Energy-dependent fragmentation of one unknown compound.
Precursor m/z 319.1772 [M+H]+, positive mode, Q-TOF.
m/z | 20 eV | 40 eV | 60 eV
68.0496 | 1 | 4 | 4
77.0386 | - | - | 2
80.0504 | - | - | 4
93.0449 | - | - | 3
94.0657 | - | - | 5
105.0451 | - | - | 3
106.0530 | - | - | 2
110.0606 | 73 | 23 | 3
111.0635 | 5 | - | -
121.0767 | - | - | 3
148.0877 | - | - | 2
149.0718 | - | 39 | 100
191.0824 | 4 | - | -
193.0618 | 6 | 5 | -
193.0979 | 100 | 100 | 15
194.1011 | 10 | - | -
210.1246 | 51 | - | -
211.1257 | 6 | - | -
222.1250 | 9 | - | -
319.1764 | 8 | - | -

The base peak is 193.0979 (C10H13N2O2+) when the collision energy is low and 149.0718 (C8H9N2O+) when it is high.
- List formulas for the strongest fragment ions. 210.1246 C10H16N3O2+; 193.0979 C10H13N2O2+; 149.0718 C8H9N2O+; 110.0606 C6H8NO+
- Which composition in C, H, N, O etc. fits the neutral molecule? C16H22N4O3
- Propose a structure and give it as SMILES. Cc1noc(C)c1CNC(=O)c1nn(C)c2c1CC(C)OC2C
